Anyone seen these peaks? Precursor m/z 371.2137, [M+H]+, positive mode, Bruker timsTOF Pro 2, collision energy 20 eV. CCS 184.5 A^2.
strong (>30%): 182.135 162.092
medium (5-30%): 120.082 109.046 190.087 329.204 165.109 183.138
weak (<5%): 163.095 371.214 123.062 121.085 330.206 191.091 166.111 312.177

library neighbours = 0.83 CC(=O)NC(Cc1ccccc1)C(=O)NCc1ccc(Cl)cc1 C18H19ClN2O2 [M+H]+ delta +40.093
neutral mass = 370.2057
candidate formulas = C17H30F4N2S (-0.4 ppm), C22H27FN2O2 (+2.1 ppm), C21H32ClFO2 (-2.9 ppm), C12H31FN8S2 (-8.9 ppm), C21H35ClOS (-8.9 ppm); 52 CHNOPSFCl formulas within 10 ppm
formula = C22H27FN2O2
fragments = 190.087 C11H12NO2+; 182.135 C11H17FN+; 109.046 C7H6F+
diagnostic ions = 109.046 = fluorobenzyl
rdbe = 10
smiles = CC(=O)NC(Cc1ccccc1)C(=O)NC(Cc1ccc(F)cc1)C(C)C
